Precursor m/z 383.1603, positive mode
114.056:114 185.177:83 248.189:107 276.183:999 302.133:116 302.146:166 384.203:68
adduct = [M+K]+
formula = C17H24N6O2
fragments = 302.146 C14H18N6O2+, 276.183 C14H22N5O+, 248.189 C13H22N5+
name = 1-(1,3-dimethyl-1H-pyrazol-5-yl)-3-{4-[(1,2-oxazol-3-yl)methyl]piperazin-1-yl}pyrrolidin-2-one
smiles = Cc1cc(N2CCC(N3CCN(Cc4ccon4)CC3)C2=O)n(C)n1
instrument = Bruker timsTOF Pro 2
collision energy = 20/40 eV combined
ccs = 190.8
